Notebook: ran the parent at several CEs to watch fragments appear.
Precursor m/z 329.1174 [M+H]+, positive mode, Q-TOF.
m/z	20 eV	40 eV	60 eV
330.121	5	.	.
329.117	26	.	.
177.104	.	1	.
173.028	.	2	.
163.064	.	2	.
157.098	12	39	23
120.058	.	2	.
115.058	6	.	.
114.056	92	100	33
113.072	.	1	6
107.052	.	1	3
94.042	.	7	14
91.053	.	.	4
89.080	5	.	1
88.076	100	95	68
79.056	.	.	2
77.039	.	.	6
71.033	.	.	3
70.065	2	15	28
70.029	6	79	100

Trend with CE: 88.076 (C4H10NO+) dominant early, 70.029 (C3H4NO+) dominant late.
Fragments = 157.098 C7H13N2O2+; 114.056 C5H8NO2+; 94.042 C6H6O+; 88.076 C4H10NO+; 70.065 C4H8N+; 70.029 C3H4NO+
Formula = C14H20N2O5S
Smiles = O=S(C)(=O)c1ccc(OCCNC(=O)N2CCOCC2)cc1
